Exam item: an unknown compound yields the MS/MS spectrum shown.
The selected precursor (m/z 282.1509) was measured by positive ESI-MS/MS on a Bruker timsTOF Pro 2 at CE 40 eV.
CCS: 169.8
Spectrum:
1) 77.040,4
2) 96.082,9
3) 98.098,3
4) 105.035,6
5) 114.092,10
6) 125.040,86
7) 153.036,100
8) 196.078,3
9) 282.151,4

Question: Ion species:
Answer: [M+H]+
Question: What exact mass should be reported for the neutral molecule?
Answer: 281.1427
Question: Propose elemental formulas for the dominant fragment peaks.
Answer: 153.036 C8H6FO2+, 125.040 C7H6FO+, 114.092 C6H12NO+
Question: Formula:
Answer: C15H20FNO3
Question: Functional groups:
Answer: carboxylic acid; methoxy; tertiary amine; benzene ring; piperidine; aryl fluoride
Question: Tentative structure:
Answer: COCC1CCCN(Cc2ccc(C(=O)O)c(F)c2)C1
